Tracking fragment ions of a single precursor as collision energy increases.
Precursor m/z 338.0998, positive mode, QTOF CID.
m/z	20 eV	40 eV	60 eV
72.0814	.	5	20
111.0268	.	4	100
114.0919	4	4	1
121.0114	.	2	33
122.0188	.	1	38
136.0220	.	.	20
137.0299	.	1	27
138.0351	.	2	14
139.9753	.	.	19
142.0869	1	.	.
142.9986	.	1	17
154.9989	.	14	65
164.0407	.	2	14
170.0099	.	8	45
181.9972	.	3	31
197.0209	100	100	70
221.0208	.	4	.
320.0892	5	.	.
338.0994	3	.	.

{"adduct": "[M+H]+", "fragments": "197.0209 C8H9N2S2+, 181.9972 C7H6N2S2+, 164.0407 C8H8N2S+, 72.0814 C4H10N+", "formula": "C15H19N3O2S2", "name": "2-acetamido-3-methyl-N-[4-(5-methylthiophen-2-yl)-1,3-thiazol-2-yl]butanamide", "smiles": "CC(=O)NC(C(=O)Nc1nc(-c2ccc(C)s2)cs1)C(C)C"}
